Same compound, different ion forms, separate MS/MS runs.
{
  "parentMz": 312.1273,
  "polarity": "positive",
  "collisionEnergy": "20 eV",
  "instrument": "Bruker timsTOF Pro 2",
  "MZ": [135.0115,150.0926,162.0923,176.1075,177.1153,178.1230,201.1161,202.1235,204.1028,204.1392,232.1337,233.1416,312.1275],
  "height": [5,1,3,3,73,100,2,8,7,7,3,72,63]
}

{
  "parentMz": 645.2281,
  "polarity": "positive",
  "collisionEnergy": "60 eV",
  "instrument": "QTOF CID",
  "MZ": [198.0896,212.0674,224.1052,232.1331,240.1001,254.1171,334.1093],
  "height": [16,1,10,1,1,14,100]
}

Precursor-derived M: 311.1200 from 312.1273 as [M+H]+, 311.1194 from 645.2281 as [2M+Na]+.
FORMULA	C15H21NO4S
FRAGMENTS	from the [M+H]+ precursor, 233.1416 C14H19NO2+, 204.1028 C12H14NO2+, 202.1235 C13H16NO+, 178.1230 C11H16NO+, 177.1153 C11H15NO+
SMILES	COc1ccc(C)c2c1N(C(=O)C(C)S(C)(=O)=O)CCC2
